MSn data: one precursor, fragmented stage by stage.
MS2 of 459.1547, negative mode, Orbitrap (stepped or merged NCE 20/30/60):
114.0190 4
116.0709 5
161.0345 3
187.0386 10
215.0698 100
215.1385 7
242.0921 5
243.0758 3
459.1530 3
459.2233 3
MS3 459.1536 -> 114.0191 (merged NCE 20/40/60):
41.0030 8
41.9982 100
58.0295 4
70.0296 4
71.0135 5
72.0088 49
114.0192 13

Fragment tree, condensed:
C26H23N2O6- -(C22H19NO3)-> C4H4NO3-
Adduct	[M-H]-
Formula	C26H24N2O6
Smiles	C1CCc2c(c(=O)oc3cc(OCC(=O)NC(Cc4c[nH]c5ccccc45)C(=O)O)ccc23)C1
Name	N-{[(6-oxo-7,8,9,10-tetrahydro-6H-benzo[c]chromen-3-yl)oxy]acetyl}-L-tryptophan
